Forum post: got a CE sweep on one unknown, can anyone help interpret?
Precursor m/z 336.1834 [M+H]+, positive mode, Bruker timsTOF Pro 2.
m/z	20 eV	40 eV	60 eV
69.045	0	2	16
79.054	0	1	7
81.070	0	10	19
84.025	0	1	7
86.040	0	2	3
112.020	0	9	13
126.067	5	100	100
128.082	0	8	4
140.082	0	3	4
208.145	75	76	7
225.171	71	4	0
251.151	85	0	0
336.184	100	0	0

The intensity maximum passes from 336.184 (C16H23FN5O2+) at low energy to 126.067 (C5H8N3O+) at high energy.
{"fragments": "251.151 C12H19N4O2+; 225.171 C11H21N4O+; 208.145 C11H18N3O+; 126.067 C5H8N3O+; 112.020 C5H3FNO+; 81.070 C6H9+", "formula": "C16H22FN5O2", "smiles": "Cn1nc(CC2CCCCC2NC(=O)c2cc(F)c[nH]2)n(C)c1=O"}
